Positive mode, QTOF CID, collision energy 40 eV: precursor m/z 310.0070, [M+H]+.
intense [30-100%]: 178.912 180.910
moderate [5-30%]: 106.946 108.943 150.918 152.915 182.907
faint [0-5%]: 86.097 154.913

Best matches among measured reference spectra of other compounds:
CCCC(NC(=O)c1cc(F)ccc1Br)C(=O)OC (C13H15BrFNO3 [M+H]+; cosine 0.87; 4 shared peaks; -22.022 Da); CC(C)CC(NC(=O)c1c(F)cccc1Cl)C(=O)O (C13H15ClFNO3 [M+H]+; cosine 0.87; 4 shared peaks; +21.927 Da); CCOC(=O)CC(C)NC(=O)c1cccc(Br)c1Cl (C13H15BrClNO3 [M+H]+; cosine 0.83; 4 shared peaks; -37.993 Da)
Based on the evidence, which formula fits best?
C11H13Cl2NO3S
Identify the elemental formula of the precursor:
C11H14Cl2NO3S+
Which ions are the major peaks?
178.912 C5HCl2OS+; 150.918 C4HCl2S+; 86.097 C5H12N+
Loss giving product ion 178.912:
C6H13NO2
Detected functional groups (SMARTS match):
carboxylic acid; amide; thiophene; aryl chloride
What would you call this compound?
2-[(2,5-dichlorothiophen-3-yl)formamido]-2-methylpentanoic acid
Propose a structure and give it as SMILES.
CCCC(C)(NC(=O)c1cc(Cl)sc1Cl)C(=O)O
